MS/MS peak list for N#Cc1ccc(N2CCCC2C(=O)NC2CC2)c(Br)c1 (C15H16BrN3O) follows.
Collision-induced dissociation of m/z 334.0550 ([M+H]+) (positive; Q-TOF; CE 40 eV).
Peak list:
<pre>
155.0604 (54);
169.0773 (31);
179.9442 (27);
206.9561 (405);
246.9876 (25);
249.0024 (999)
</pre>
CCS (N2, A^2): 169.5
